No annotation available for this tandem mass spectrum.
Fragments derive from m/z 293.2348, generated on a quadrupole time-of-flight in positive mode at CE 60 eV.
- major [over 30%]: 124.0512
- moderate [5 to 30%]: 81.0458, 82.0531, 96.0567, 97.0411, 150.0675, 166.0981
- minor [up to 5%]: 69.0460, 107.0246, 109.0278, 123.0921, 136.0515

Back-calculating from [M+H]+, 293.2348 - 1.0073 yields a neutral mass of 292.2275 Da.
With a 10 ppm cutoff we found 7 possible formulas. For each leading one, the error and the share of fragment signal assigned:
C13H29FN4O2 +0.2 ppm, 4%
C14H33N2O2P -1.5 ppm, 0%
C16H28N4O +4.1 ppm, 100%
C15H32O5 +8.7 ppm, 0%
C9H25FN10 +9.4 ppm, 12%
Alternative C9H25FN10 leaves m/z 124.0512 unexplained; C16H28N4O annotates it as C5H6N3O+.
Of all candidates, C16H28N4O explains the product ions best (+4.1 ppm, RDBE 5).
Going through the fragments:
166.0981 C8H12N3O+, loss of C8H17N
150.0675 C7H8N3O+, loss of C9H21N
124.0512 C5H6N3O+, loss of C11H23N
96.0567 C4H6N3+, loss of C12H23NO
81.0458 C4H5N2+, loss of C12H24N2O
Compound: CC(C)c1nn(C)cc1NC(=O)N(C)CC1CCCCC1; Formula: C16H28N4O
